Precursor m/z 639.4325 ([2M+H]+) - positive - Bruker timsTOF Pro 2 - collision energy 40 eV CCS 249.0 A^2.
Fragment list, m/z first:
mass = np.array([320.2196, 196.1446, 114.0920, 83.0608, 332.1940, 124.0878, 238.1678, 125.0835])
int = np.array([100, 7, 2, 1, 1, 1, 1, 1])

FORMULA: C15H25N7O
FRAGMENTS: 320.2196 C15H26N7O+, 196.1446 C10H18N3O+
SMILES: c1ncc(C2C(CNCc3cnnn3C)OCCN2CC)n1C
